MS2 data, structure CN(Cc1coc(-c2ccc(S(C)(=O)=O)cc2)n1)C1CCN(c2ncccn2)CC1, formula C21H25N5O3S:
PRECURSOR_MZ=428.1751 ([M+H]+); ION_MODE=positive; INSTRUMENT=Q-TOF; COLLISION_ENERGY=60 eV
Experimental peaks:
# + [0-5%]
81.0448 [C4H5N2+], 129.0579 [C9H7N+], 160.0876 [C9H10N3+], 147.0794, 120.0556 [C6H6N3+], 133.0640, 146.0726 [C8H8N3+], 107.0605 [C6H7N2+]
# ++ [5-30%]
162.1033 [C9H12N3+], 79.0291 [C4H3N2+], 130.0655 [C9H8N+], 96.0557 [C4H6N3+], 106.0402 [C5H4N3+]
# +++ [30-100%]
108.0560 [C5H6N3+], 134.0718 [C7H8N3+]
CCS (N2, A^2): 209.9
